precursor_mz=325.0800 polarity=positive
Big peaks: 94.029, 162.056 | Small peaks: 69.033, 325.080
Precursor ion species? [M+H]+
So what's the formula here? C15H11F3N2O3
Fragmentation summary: 94.029 C5H4NO+, 69.033 C4H5O+
Annotation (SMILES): Cc1oc(-c2ccco2)nc1Cn1cccc(C(F)(F)F)c1=O
Name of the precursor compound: 1-{[2-(furan-2-yl)-5-methyl-1,3-oxazol-4-yl]methyl}-3-(trifluoromethyl)-1,2-dihydropyridin-2-one
MS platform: Bruker timsTOF Pro 2
Which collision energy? 20/40/60 eV combined
Collision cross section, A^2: 166.1
